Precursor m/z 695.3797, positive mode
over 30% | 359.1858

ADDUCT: [2M+Na]+
FORMULA: C20H24N4O
INSTRUMENT: Bruker timsTOF Pro 2
COLLISION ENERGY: 20/40/60 eV combined
CCS: 254.1
